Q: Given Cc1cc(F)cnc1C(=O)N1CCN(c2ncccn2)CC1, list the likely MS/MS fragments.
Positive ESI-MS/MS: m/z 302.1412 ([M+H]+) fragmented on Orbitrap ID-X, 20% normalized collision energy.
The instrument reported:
TALL (above 30% of base peak): 302.1412 [C15H17FN5O+]
MEDIUM (5-30%): 122.0712 [C6H8N3+], 156.0454, 181.0773 [C9H10FN2O+]
SHORT (below 5%): 128.0506, 163.0978 [C8H11N4+]
